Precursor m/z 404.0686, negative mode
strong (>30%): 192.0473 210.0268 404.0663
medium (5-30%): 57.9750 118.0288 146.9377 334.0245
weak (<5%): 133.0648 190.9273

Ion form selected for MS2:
[M-H]-
Neutral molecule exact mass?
405.0759
Possible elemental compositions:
C19H14F3N3O2S (0.0 ppm), C12H22F2N3O4PS2 (+0.3 ppm), C22H8FN7O (-3.9 ppm), C20H15F3NO3P (+4.2 ppm); 103 CHNOPSFCl formulas within 5 ppm
What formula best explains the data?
C19H14F3N3O2S
Give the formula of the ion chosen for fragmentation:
C19H13F3N3O2S-
Can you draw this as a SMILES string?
CC1(C)C(=O)N(c2ccc(C#N)c(C(F)(F)F)c2)C(=S)N1c1ccc(O)cc1
Instrument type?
Orbitrap ID-X
Which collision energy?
20% (normalized)
